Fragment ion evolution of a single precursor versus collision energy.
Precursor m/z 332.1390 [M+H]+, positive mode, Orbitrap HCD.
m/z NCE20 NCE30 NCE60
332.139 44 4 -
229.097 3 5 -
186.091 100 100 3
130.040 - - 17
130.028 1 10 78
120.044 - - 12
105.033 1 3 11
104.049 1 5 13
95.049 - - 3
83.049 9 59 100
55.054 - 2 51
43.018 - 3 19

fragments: 186.091 C12H12NO+; 130.028 C8H4NO+; 120.044 C7H6NO+; 105.033 C7H5O+; 104.049 C7H6N+; 43.018 C2H3O+
formula: C20H17N3O2
smiles: C(Cc1nc(-c2ccccc2)oc1C)NC(=O)c1cccc(C#N)c1
